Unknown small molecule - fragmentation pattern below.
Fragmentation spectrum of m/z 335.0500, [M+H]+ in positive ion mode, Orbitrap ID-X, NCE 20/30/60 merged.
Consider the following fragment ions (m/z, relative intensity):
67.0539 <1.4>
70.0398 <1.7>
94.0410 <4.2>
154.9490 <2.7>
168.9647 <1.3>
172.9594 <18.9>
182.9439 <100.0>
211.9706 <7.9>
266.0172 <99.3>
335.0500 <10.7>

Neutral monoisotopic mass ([M+H]+): 335.0500 - 1.0073 = 334.0427 Da
Elemental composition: C14H15BrN4O, -0.6 ppm, RDBE 9.
Main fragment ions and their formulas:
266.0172 C12H13BrNO+, loss of C2H3N3
211.9706 C8H7BrNO+, loss of C6H9N3
182.9439 C7H4BrO+, loss of C7H12N4
Fragment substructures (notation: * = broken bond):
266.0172 *C1CCN(C(=O)c2cccc(Br)c2)CC1
182.9439 *C(=O)c1cccc(Br)c1
Spectrum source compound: O=C(c1cccc(Br)c1)N1CCC(n2ccnn2)CC1, C14H15BrN4O.
Isomers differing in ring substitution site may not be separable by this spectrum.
